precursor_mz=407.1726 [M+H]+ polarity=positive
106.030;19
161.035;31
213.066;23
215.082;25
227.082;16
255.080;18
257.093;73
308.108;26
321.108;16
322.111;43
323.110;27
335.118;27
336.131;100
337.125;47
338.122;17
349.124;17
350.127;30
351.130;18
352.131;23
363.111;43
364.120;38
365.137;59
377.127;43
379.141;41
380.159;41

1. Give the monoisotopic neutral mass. 406.1641
2. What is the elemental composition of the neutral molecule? C22H22N4O4
3. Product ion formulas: 379.141 C20H19N4O4+; 377.127 C20H17N4O4+; 364.120 C19H16N4O4+; 363.111 C19H15N4O4+; 335.118 C18H15N4O3+; 257.093 C14H13N2O3+; 215.082 C12H11N2O2+; 161.035 C8H5N2O2+
4. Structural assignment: CCN(C(=O)c1cc(-c2cc(C)oc2C)nc2onc(C)c12)c1ccc(OC)nc1
5. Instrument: Bruker timsTOF Pro 2
6. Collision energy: 40 eV
7. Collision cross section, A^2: 195.7
